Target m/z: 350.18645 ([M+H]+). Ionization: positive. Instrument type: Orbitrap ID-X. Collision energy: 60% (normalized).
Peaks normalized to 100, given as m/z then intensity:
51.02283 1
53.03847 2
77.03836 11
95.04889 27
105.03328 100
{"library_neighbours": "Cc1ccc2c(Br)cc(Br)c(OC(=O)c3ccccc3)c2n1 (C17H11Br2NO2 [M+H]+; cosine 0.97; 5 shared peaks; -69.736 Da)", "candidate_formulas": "C21H23N3O2 (+0.4 ppm), C14H23N9S (-1.5 ppm), C20H28ClNO2 (-4.8 ppm), C14H20FN9O (+4.8 ppm); 21 CHNOPSFCl formulas within 5 ppm", "formula": "C21H23N3O2", "class": "N-alkylindoles", "smiles": "Oc1c(N=NC(=O)c2ccccc2)c2ccccc2n1CCCCCC"}
